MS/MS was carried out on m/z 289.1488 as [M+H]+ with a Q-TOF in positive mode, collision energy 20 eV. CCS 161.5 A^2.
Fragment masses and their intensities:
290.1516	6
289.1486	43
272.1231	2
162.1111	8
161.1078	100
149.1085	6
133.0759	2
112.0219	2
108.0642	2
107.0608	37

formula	C15H20N4S
smiles	C1(NCc2csc(C)n2)CCN(c2ccccn2)CC1
